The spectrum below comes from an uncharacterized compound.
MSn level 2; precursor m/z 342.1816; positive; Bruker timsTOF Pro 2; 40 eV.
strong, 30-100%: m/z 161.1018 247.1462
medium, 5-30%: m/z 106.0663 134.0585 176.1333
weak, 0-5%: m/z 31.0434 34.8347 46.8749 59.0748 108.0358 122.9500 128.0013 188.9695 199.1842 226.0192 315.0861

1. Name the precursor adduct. [M+H]+
2. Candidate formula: C19H23N3O3
3. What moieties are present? amide; methoxy; pyridine; pyrrolidine
4. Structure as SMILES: c1ccncc1OCC1CC(OC)CN1C(=O)Cc1ccncc1C
